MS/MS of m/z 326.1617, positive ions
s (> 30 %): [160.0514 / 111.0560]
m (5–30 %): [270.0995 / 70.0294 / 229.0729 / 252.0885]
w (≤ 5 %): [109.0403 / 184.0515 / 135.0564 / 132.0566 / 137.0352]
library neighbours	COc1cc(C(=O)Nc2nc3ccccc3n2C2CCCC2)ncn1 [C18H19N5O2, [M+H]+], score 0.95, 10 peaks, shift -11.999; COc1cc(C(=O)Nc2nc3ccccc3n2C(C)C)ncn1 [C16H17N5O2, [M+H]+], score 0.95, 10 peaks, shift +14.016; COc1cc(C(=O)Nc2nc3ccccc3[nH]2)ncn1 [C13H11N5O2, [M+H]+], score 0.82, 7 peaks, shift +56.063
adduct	[M+H]+
candidate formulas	C17H19N5O2 (+1.7 ppm), C12H20ClN9 (+4.3 ppm), C12H19F4N5O (+5.7 ppm); 31 CHNOPSFCl formulas within 10 ppm
formula	C17H19N5O2
precursor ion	C17H20N5O2+
smiles	c1cccc2c1nc(NC(=O)c1cc(OC)ncn1)n2C(C)(C)C
instrument	Bruker timsTOF Pro 2
collision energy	40 eV
ccs	175.3
